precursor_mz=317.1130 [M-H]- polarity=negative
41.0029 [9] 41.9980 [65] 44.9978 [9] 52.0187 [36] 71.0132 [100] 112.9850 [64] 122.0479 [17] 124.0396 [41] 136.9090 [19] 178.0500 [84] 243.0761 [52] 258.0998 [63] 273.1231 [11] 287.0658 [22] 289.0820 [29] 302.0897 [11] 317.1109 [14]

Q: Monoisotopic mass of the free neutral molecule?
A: 318.1216
Q: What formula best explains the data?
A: C16H18N2O5
Q: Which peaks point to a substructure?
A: 41.9980 = cyanate
Q: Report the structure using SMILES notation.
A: COc1cc(C(=O)Nc2onc3c2CCC3)cc(OC)c1OC
Q: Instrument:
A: Orbitrap ID-X
Q: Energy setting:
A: 30% (normalized)
